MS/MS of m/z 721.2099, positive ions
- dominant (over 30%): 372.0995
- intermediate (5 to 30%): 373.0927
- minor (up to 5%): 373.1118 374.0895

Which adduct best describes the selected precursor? [2M+Na]+
Chemical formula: C16H19N3O4S
Which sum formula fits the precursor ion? C32H38N6NaO8S2+
Compute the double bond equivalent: 9
Instrument: Bruker timsTOF Pro 2
Collision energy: 20 eV
CCS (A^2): 264.9
